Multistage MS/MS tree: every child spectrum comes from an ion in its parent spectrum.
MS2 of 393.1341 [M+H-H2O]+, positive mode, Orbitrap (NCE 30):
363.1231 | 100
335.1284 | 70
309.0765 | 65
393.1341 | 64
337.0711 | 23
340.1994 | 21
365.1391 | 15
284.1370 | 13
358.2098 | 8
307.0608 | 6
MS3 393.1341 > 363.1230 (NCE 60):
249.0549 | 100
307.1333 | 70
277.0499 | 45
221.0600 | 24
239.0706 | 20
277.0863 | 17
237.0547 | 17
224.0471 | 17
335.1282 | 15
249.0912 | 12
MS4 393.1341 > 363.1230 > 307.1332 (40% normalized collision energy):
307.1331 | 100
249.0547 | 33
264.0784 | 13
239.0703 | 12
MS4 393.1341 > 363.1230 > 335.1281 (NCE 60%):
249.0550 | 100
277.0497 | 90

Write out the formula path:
C23H21O6+ -(CH2O)-> C22H19O5+ -(C2O2)-> C20H19O3+
C23H21O6+ -(CH2O)-> C22H19O5+ -(CO)-> C21H19O4+
{"formula": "C23H22O7", "smiles": "C12COc3cc4c(cc3C1(O)C(=O)c1ccc(OC)c(CC=C(C)C)c1O2)OCO4", "name": "Usararotenoid C"}
